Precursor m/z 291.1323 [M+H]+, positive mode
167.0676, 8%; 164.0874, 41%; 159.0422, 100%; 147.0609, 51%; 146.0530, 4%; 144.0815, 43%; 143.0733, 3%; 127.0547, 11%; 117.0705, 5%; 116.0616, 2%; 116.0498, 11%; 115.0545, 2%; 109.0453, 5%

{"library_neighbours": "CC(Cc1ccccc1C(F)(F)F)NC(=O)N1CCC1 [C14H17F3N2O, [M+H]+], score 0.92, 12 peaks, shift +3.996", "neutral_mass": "290.1242", "formula": "C13H17F3N2O2", "fragments": "164.0874 C10H11FN+; 159.0422 C8H6F3+; 147.0609 C10H8F+; 146.0530 C10H7F+; 143.0733 C10H9N+; 109.0453 C7H6F+", "groups": "alcohol; urea; benzene ring; trifluoromethyl", "smiles": "CC(Cc1ccccc1C(F)(F)F)NC(=O)NCCO", "name": "3-(2-hydroxyethyl)-1-{1-[2-(trifluoromethyl)phenyl]propan-2-yl}urea", "instrument": "Bruker timsTOF Pro 2", "collision_energy": "40 eV", "ccs": "157.1"}
